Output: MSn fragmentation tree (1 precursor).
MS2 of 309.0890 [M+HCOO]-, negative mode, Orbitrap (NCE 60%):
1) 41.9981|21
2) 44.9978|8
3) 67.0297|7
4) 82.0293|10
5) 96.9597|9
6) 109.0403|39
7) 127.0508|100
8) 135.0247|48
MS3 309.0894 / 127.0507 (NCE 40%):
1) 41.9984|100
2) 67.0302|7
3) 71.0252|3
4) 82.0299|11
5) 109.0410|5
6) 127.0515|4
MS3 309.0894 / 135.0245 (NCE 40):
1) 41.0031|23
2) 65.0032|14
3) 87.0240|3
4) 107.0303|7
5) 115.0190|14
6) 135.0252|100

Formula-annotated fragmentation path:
C14H14FN2O5-, minus C9H7FO3 gives C5H7N2O2-
FORMULA: C13H13FN2O3
SMILES: O=C1CCC(NC(=O)Cc2ccc(F)cc2)C(=O)N1
